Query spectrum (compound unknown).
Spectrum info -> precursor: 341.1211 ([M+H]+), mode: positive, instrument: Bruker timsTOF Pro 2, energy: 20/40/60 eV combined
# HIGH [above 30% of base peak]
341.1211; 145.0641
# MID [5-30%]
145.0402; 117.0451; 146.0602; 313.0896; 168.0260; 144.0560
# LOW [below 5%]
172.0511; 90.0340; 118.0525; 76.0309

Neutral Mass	340.1136
Precursor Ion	C18H15F2N4O+
Fragments	313.0896 C16H11F2N4O+; 168.0260 C8H4F2NO+; 146.0602 C9H8NO+; 145.0641 C10H9O+; 144.0560 C8H6N3+
Neutral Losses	C2H4 (ethylene) to 313.0896
Formula	C18H14F2N4O
Rdbe	13
Groups	amide; benzene ring; aryl fluoride
Smiles	O=C(c1cccc(-n2cncn2)c1)N1CCCc2cc(F)c(F)cc21
Name	6,7-difluoro-1-[3-(1H-1,2,4-triazol-1-yl)benzoyl]-1,2,3,4-tetrahydroquinoline
